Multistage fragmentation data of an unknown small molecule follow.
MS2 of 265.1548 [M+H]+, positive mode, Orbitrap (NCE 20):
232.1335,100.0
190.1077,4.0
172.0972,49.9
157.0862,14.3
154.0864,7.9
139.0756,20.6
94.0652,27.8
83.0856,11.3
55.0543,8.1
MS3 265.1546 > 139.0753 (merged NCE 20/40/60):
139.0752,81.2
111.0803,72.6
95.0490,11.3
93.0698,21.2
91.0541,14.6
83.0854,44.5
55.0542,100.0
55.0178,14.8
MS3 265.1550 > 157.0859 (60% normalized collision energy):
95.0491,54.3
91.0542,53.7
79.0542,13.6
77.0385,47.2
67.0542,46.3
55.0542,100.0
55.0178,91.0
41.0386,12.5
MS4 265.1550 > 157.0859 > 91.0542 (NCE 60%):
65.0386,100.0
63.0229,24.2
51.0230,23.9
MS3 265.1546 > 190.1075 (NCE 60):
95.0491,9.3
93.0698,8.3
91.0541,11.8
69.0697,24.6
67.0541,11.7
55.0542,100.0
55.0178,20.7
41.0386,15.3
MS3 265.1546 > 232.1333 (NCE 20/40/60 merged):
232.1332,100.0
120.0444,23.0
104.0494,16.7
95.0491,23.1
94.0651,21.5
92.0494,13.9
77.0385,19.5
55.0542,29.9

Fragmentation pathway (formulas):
C14H21N2O3+ -(C6H10N2O)-> C8H11O2+
C14H21N2O3+ -(C6H8N2)-> C8H13O3+ -(CH6O3)-> C7H7+
C14H21N2O3+ -(H3NO)-> C14H18NO2+
Based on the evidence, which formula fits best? C14H20N2O3. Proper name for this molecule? Vorinostat. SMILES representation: O=C(CCCCCCC(=O)Nc1ccccc1)NO. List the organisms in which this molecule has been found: Humicola fuscoatra.
